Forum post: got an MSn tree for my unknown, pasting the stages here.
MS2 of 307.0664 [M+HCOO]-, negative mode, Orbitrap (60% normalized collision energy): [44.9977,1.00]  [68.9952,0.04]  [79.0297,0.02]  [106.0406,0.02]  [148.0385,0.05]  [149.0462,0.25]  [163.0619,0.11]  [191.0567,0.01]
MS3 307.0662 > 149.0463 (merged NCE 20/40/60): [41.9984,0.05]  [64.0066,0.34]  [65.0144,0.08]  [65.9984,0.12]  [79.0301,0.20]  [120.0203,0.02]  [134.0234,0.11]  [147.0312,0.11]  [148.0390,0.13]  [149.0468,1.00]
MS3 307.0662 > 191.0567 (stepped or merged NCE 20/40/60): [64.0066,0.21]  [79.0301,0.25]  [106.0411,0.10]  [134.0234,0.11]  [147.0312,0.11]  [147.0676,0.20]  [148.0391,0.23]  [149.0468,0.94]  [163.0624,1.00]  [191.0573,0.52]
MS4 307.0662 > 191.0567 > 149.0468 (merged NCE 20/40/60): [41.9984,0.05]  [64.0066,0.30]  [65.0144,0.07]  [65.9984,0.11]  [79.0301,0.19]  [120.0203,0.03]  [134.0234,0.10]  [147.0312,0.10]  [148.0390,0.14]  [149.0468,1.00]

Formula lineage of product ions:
C10H10F3N4O4- -(C4H5F3O3)-> C6H5N4O-
C10H10F3N4O4- -(C2H3F3O2)-> C8H7N4O2- -(C2H2O)-> C6H5N4O-
formula: C9H9F3N4O2
smiles: Cn1ncc2c(=O)n(CC(O)C(F)(F)F)cnc21
name: 1-methyl-5-(3,3,3-trifluoro-2-hydroxypropyl)-1H,4H,5H-pyrazolo[3,4-d]pyrimidin-4-one
